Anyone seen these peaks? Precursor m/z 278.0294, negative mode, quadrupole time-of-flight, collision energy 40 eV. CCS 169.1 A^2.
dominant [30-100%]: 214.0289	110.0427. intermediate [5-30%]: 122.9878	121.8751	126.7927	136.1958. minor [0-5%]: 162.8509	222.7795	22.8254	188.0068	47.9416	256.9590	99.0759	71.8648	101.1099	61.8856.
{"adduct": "[M-H]-", "formula": "C13H10FNO3S", "smiles": "O=C(Cc1ccsc1)Nc1ccc(F)c(C(=O)O)c1"}
